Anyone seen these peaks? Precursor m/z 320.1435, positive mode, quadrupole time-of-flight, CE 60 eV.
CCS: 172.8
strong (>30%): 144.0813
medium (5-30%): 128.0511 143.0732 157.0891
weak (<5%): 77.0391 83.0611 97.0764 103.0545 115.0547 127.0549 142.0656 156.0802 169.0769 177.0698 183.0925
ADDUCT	[M+H]+
FORMULA	C16H21N3O2S
SMILES	Cc1cc(CN2CCN(S(C)(=O)=O)CC2)c2ccccc2n1
